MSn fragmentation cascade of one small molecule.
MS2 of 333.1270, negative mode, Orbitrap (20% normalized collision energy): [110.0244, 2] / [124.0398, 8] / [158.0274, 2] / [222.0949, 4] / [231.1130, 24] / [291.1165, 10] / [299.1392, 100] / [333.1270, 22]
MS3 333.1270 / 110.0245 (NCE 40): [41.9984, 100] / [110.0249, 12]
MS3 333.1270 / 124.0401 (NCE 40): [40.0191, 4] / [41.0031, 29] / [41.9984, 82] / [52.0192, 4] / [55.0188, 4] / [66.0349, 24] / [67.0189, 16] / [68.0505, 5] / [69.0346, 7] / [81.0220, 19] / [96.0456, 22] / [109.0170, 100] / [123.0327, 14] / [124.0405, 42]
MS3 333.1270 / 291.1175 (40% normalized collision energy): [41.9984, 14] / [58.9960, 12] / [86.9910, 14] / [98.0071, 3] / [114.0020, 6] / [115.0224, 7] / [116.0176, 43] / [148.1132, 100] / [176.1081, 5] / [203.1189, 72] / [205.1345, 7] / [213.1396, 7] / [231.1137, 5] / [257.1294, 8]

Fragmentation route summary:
C17H21N2O3S-, minus C12H17NOS gives C5H4NO2-
C17H21N2O3S-, minus C11H15NOS gives C6H6NO2-
C17H21N2O3S-, minus C2H2O gives C15H19N2O2S-
1. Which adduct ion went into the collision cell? [M-H]-
2. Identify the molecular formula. C17H22N2O3S
3. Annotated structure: CCCCc1ccc(NC(=O)CN2C(=O)CSC(C)C2=O)cc1
